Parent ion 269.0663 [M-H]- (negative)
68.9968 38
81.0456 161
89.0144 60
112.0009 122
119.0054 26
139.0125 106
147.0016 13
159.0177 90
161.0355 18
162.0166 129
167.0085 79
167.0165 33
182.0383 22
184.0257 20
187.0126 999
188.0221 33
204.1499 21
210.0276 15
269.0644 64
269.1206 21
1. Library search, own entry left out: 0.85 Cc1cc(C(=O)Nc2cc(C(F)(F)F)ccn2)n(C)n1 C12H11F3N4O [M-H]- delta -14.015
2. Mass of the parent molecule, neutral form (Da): 270.0728
3. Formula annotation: C11H9F3N4O
4. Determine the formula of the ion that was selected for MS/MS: C11H8F3N4O-
5. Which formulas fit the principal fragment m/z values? 187.0126 C7H2F3N2O-; 159.0177 C6H2F3N2-; 89.0144 C5HN2-; 81.0456 C4H5N2-; 68.9968 CF3-
6. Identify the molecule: 1-methyl-N-[4-(trifluoromethyl)pyridin-2-yl]-1H-pyrazole-5-carboxamide
7. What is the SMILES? Cn1nccc1C(=O)Nc1cc(C(F)(F)F)ccn1
8. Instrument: Bruker timsTOF Pro 2
9. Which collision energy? 40 eV
